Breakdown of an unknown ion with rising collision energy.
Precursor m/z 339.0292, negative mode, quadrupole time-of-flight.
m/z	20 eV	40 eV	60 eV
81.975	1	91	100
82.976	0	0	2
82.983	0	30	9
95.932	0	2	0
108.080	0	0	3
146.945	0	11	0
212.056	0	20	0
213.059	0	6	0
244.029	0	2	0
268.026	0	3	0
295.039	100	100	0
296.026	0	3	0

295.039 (C10H13F2N2O2S2-) rules the low-energy spectrum, and 81.975 (C3NS-) rules the high-energy one.
ADDUCT: [M-H]-
FRAGMENTS: 295.039 C10H13F2N2O2S2-, 212.056 C7H12F2NO2S-, 146.945 C3HNO2S2-, 81.975 C3NS-
FORMULA: C11H14F2N2O4S2
SMILES: CC1CN(S(=O)(=O)c2csnc2C(=O)O)CC(C)C1(F)F
